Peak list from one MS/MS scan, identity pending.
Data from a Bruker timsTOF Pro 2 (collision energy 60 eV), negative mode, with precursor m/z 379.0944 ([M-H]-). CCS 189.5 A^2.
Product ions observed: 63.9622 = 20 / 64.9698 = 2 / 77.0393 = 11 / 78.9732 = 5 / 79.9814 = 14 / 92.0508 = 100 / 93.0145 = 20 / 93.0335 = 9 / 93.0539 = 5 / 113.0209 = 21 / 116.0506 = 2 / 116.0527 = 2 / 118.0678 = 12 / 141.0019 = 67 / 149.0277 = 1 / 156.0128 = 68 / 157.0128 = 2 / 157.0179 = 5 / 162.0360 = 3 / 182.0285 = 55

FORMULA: C18H18F2N2O3S
SMILES: O=C(c1ccc(F)cc1F)N1CCC(NS(=O)(=O)c2ccccc2)CC1
